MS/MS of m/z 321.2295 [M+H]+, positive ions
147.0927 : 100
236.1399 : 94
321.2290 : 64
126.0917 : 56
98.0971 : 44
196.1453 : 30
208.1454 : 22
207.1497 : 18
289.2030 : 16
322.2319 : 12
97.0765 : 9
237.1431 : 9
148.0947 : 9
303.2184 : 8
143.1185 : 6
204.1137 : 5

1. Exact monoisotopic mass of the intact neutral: 320.2212
2. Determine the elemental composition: C17H28N4O2
3. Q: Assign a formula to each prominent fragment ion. 236.1399 C12H18N3O2+; 196.1453 C10H18N3O+; 147.0927 C9H11N2+; 126.0917 C7H12NO+; 98.0971 C6H12N+
4. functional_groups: amide, methoxy, tertiary amine, pyrrolidine, imidazole
5. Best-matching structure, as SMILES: CCN(CC(=O)N1CC(OC)CC1c1nc(C)c(C)[nH]1)C1CC1
6. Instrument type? Bruker timsTOF Pro 2
7. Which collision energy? 20 eV
8. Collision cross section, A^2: 176.4
